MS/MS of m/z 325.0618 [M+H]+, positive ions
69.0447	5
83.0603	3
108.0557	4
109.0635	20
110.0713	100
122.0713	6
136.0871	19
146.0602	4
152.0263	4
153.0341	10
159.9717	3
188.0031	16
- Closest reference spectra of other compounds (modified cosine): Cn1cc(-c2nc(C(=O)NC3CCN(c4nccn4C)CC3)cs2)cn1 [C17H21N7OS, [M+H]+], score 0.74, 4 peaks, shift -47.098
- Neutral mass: 324.0545
- Which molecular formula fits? C14H14Cl2N4O
- Annotated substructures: amide; benzene ring; imidazole; aryl chloride
- Write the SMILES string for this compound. c12nccn1CCN2C(C)C(=O)Nc1cc(Cl)ccc1Cl
- MS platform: Orbitrap ID-X
- CE: NCE 60%
